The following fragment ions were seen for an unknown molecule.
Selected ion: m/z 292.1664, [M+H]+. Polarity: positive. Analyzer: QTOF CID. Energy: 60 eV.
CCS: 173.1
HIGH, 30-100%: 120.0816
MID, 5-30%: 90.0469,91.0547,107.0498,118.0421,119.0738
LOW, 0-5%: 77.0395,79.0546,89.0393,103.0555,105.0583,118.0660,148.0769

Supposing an [M+H]+ ion, M works out to 292.1664 - 1.0073 = 291.1591 Da.
Accurate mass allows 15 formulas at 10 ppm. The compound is C15H21N3O3 (+2.9 ppm, 7 rings plus double bonds).
My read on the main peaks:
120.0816 C8H10N+, loss of C7H12N2O3
119.0738 C8H9N+, loss of C7H13N2O3
107.0498 C7H7O+, loss of C8H15N3O2
91.0547 C7H7+, loss of C8H15N3O3; benzyl/tropylium
90.0469 C7H6+, loss of C8H16N3O3
89.0393 C7H5+, loss of C8H17N3O3
77.0395 C6H5+, loss of C9H17N3O3; phenyl
Conclusion: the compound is CNC(=O)c1ccc(CN2CC(OC)CC2C(N)=O)cc1, formula C15H21N3O3.
